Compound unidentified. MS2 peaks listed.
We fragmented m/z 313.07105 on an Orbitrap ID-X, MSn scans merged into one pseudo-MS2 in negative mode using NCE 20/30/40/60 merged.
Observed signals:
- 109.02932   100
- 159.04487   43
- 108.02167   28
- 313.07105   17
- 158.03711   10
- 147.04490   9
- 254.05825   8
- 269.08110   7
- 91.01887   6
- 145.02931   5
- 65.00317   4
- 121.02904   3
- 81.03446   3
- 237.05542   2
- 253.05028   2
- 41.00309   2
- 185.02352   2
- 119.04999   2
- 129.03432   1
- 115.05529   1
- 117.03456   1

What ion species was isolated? [M-H]-
Identify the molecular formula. C17H14O6
Structure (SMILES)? c1(O)c(O)ccc(C=CC(=O)O)c1C=Cc1ccc(O)c(O)c1
Name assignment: salvianolic acid F
